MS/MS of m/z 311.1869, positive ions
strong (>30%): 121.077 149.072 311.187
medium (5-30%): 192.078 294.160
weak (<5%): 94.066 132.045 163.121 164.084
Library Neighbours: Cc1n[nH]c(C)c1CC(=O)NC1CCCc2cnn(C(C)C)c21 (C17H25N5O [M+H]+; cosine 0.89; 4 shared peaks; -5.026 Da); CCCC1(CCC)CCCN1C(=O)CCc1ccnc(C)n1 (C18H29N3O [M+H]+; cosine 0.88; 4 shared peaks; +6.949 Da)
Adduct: [M+H]+
Formula: C18H22N4O
Fragments: 294.160 C18H20N3O+, 164.084 C8H10N3O+, 149.072 C8H9N2O+, 132.045 C8H6NO+, 121.077 C7H9N2+
Neutral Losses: H3N (ammonia) to 294.160
Groups: amide; primary amine; secondary amine; benzene ring; pyridine; pyrrolidine
Smiles: NC(Cc1ccccn1)C(=O)NC1CNCC1c1ccccc1
Instrument: Bruker timsTOF Pro 2
Collision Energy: 20 eV
Ccs: 175.2
